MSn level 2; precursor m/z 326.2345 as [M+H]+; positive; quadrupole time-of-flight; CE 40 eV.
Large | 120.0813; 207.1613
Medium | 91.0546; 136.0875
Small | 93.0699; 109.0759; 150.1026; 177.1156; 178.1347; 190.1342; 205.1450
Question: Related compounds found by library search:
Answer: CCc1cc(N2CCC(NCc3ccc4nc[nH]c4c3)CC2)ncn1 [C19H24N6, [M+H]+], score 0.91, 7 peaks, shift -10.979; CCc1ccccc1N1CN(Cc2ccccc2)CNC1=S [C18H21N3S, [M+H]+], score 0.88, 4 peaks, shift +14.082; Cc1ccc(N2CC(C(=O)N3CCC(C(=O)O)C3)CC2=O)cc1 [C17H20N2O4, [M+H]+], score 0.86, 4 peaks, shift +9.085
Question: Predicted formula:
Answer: C19H27N5
Question: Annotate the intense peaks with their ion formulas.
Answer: 207.1613 C11H19N4+; 190.1342 C11H16N3+; 136.0875 C7H10N3+; 120.0813 C8H10N+; 91.0546 C7H7+
Question: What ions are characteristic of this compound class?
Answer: 91.0546 = benzyl/tropylium
Question: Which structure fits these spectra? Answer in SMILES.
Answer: Cc1cc(N2CCC(NCc3ccccc3NC)CC2)nc(C)n1
